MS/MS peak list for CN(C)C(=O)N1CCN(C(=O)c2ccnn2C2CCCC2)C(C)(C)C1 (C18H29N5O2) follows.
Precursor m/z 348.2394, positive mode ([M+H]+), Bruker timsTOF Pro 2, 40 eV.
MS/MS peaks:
large [30-100%]:
95.0248	98.0973	138.0669	141.1029	191.1297
medium [5-30%]:
72.0456	94.0412	169.1344
